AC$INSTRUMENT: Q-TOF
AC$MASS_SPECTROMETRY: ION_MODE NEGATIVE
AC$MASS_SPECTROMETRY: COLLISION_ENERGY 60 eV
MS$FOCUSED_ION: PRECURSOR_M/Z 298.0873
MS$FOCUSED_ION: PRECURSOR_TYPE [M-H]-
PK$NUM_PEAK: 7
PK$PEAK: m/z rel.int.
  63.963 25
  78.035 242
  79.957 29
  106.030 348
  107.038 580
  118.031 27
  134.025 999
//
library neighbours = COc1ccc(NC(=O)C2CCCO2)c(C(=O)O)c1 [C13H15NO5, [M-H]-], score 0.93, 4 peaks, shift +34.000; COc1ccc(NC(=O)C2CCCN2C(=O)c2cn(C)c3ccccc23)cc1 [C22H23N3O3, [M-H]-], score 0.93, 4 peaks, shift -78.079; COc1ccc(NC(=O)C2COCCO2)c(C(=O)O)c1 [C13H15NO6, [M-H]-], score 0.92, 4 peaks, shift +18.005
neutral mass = 299.0940
formula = C12H17N3O4S
fragments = 134.025 C7H4NO2-; 107.038 C6H5NO-; 106.030 C6H4NO-
smiles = COc1ccc(NC(=O)CN2CCCNS2(=O)=O)cc1
